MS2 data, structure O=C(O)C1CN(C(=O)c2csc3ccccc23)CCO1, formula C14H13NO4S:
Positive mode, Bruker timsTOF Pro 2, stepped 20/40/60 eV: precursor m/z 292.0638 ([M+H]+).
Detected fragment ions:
# dominant (>30%)
161.0063 [C9H5OS+]
# intermediate (5-30%)
89.0391; 133.0110 [C8H5S+]
# minor (<5%)
292.0644 [C14H14NO4S+]
Ion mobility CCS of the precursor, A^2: 161.1
